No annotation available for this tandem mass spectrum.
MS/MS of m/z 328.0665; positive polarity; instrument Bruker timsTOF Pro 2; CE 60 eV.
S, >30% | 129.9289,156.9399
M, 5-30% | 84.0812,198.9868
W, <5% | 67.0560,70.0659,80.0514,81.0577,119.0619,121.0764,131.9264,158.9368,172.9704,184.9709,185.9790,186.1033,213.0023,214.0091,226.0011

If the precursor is [M+H]+, then M = 328.0665 - 1.0073 = 327.0592 Da.
Elemental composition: C13H18BrN3O2, +3.0 ppm, RDBE 6.
Fragment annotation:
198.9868 C7H8BrN2+, loss of C6H11NO2
185.9790 C6H7BrN2+, loss of C7H12NO2
156.9399 C4H2BrN2+, loss of C9H17NO2
84.0812 C5H10N+, loss of C8H9BrN2O2
Which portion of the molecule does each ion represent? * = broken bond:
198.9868 *c1nc(C(C)C)ncc1Br
156.9399 *c1ncc(Br)c(*)n1
84.0812 *CCC1(N*)CC1
Confirmed: CC(C)c1ncc(Br)c(C(=O)NC2(CCO)CC2)n1 (C13H18BrN3O2).
